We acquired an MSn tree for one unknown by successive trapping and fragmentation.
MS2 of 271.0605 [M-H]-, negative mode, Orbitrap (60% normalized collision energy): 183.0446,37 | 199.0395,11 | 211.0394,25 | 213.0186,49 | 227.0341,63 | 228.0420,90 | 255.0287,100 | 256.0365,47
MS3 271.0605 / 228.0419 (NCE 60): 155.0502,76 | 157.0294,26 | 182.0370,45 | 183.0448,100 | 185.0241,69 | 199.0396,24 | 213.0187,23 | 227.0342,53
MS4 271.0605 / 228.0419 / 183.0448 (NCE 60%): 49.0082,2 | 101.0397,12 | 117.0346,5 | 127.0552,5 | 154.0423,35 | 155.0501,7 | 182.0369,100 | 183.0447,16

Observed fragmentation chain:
C15H11O5-, minus C2H3O gives C13H8O4-, minus CHO2 gives C12H7O2-
Formula: C15H12O5
Smiles: COc1cc(O)c2c(=O)oc3cc(O)cc(C)c3c2c1
Name: Alternariol monomethyl ether
